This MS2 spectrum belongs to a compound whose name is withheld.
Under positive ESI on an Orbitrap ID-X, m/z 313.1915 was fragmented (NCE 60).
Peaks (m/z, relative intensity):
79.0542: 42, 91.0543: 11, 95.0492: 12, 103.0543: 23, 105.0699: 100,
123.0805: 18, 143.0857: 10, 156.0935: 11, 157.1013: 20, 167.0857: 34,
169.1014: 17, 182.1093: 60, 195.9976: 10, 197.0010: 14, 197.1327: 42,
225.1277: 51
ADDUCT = [M+H]+
DIAGNOSTIC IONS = 91.0543 = benzyl/tropylium
FORMULA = C19H24N2O2
GROUPS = amide; primary amine; benzene ring
SMILES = Cc1cc(C)cc(Oc2ccc(CNC(=O)C(C)N)cc2C)c1
